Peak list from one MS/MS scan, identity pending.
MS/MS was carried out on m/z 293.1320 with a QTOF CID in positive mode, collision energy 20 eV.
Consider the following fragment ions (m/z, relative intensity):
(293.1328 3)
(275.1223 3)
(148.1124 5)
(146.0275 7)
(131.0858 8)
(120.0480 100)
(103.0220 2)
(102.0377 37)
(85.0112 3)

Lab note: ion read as [M+H]+, so M = 293.1320 - 1.0073 = 292.1247 Da.
Accurate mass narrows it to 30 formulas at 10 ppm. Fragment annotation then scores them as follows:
C15H20N2O2S +0.6 ppm, 100%
C12H21FN2O3S -3.3 ppm, 95%
C10H20F4N2OS +5.1 ppm, 84%
C8H17FN8OS +5.9 ppm, 94%
C11H16N8S +9.8 ppm, 32%
best_formula=C15H20N2O2S ppm_error=+0.6 rdbe=7
Diagnostic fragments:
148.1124 C10H14N+, loss of C5H7NO2S
146.0275 C5H8NO2S+, loss of C10H13N
131.0858 C10H11+, loss of C5H10N2O2S
120.0480 C4H10NOS+, loss of C11H11NO
102.0377 C4H8NS+, loss of C11H13NO2
Which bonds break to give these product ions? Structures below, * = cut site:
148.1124 *NC1Cc2ccccc2C1C
146.0275 *C(=O)NC1CCS(=O)C1
131.0858 *C1Cc2ccccc2C1C
120.0480 *NC1CCS(=O)C1
Top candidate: rac-3-[(1R,2S)-1-methyl-2,3-dihydro-1H-inden-2-yl]-1-(1-oxo-1lambda4-thiolan-3-yl)urea, C15H20N2O2S, SMILES CC1c2ccccc2CC1NC(=O)NC1CCS(=O)C1
